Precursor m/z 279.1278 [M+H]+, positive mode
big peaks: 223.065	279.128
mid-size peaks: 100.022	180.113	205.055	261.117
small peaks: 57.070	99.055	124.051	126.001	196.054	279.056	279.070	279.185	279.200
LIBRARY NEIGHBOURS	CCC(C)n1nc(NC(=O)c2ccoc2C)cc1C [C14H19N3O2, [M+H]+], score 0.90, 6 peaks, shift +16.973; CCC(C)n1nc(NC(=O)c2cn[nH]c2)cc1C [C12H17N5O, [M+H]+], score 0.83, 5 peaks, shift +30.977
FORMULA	C13H18N4OS
PRECURSOR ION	C13H19N4OS+
FRAGMENTS	223.065 C9H11N4OS+; 205.055 C9H9N4S+; 100.022 C4H6NS+
SMILES	CCC(C)n1nc(NC(=O)c2scnc2C)cc1C
INSTRUMENT	Orbitrap ID-X
COLLISION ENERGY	NCE 20%
